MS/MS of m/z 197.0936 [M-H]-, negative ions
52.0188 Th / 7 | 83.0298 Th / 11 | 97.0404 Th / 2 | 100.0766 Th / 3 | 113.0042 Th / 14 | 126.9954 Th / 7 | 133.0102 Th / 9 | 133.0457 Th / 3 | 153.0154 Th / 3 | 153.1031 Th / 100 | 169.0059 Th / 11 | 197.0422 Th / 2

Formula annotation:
C9H14N2O3
MS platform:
Orbitrap ID-X
Collision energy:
NCE 30
